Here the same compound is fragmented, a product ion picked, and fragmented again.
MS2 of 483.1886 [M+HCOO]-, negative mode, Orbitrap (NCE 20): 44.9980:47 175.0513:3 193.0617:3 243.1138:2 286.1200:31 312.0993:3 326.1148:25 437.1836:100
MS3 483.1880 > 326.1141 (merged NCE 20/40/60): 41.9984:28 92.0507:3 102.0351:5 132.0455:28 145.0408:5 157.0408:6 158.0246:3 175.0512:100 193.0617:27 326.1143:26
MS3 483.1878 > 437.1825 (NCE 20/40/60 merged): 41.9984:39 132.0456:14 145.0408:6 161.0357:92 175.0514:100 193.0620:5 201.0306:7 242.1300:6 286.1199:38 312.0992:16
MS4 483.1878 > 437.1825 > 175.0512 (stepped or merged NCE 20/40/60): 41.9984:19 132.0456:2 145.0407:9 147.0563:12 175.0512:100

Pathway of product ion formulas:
C24H27N4O7- -(C7H11NO3)-> C17H16N3O4-
C24H27N4O7- -(CH2O2)-> C23H25N4O5- -(C14H18N2O3)-> C9H7N2O2-
Formula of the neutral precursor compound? C23H26N4O5
Elucidated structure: C(C(=O)NC1CCCC1)n1c(=O)n(CCC(=O)NCc2ccco2)c(=O)c2ccccc21
